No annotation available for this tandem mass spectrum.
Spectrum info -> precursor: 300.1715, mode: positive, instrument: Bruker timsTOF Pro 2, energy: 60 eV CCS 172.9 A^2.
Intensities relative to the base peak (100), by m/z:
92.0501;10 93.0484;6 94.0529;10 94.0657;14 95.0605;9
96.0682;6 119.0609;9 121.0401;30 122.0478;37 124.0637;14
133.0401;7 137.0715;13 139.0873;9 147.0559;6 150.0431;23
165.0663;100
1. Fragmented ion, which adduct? [M+H]+
2. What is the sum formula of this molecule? C17H21N3O2
3. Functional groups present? urea; benzene ring; pyridine
4. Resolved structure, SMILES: Cc1ccc(CCNC(=O)Nc2cn(C)c(=O)cc2C)cc1
5. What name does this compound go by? 1-(1,4-dimethyl-6-oxo-1,6-dihydropyridin-3-yl)-3-[2-(4-methylphenyl)ethyl]urea
